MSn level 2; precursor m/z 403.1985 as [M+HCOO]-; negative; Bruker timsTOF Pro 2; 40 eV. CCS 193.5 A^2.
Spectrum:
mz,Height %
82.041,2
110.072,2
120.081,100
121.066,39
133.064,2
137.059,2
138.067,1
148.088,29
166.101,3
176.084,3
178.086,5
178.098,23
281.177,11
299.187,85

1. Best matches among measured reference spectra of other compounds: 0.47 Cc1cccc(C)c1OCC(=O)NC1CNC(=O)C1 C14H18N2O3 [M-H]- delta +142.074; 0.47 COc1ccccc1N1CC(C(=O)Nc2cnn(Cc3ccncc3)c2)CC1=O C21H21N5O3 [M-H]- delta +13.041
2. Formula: C19H26N4O3
3. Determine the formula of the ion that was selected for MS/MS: C20H27N4O5-
4. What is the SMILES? Cc1cc(C)cc(OCC(=O)NCC2CC(c3nncn3C)CC2O)c1
